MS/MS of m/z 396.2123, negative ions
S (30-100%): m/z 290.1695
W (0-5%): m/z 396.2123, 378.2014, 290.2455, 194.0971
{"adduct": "[M-H]-", "formula": "C23H31N3OS", "smiles": "c1ccccc1C(NC(=S)NC1CCCCC1N(C)C)C(O)c1ccccc1", "instrument": "Orbitrap ID-X", "collision_energy": "15% (normalized)"}
